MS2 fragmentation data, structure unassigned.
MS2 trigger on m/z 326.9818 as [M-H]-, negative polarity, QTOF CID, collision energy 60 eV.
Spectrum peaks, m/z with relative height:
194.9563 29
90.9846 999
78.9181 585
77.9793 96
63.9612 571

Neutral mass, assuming [M-H]-: 326.9818 + 1.0073 = 327.9891 Da.
Allowing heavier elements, C12H13BrN2O2S fits at +2.9 ppm (RDBE 7).
Explaining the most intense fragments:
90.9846 C2H3O2S-, loss of C10H9BrN2
78.9181 Br-, loss of C12H12N2O2S; bromide
77.9793 CH2O2S-, loss of C11H10BrN2
63.9612 O2S-, loss of C12H12BrN2
Likely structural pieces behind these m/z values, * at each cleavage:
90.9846 *CCS(*)(=O)=O
77.9793 *CS(*)(=O)=O
Identified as 5-bromo-2-{[(1,1-dioxo-1lambda6-thiolan-2-yl)methyl]amino}benzonitrile (C12H13BrN2O2S); SMILES: C1(CNc2ccc(Br)cc2C#N)CCCS1(=O)=O
